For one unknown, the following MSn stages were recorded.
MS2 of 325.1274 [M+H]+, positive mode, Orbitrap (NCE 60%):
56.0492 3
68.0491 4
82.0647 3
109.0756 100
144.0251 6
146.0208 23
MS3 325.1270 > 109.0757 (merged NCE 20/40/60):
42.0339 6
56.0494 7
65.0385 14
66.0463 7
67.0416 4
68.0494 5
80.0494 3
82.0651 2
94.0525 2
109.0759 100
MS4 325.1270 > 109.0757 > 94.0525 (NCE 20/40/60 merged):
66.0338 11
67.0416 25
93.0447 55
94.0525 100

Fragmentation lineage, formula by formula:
C15H16F3N4O+ -(C9H7F3N2O)-> C6H9N2+ -(CH3)-> C5H6N2+
Question: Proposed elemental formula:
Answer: C15H15F3N4O
Question: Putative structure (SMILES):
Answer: Cn1ncc2c1CCCN(C(=O)c1ncccc1C(F)(F)F)C2
